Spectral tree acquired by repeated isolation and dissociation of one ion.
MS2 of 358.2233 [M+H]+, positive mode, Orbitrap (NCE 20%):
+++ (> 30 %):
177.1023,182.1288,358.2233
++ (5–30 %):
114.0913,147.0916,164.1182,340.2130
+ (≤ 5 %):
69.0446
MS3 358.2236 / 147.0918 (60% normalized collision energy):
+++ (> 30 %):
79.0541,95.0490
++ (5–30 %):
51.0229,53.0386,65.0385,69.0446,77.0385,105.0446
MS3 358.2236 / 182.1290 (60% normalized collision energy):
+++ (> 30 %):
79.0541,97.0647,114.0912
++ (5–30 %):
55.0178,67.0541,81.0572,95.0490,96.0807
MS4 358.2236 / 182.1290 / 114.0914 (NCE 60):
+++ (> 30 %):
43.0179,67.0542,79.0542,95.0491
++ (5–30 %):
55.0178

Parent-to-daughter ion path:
C19H28N5O2+, minus C10H17N3O2 gives C9H11N2+
C19H28N5O2+, minus C10H12N2O gives C9H16N3O+, minus C3H4N2 gives C6H12NO+
Based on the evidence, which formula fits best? C19H27N5O2
Molecular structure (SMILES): O=C(CCc1n[nH]c2c1CCCC2)NC1CC(Cn2cccn2)CC1O
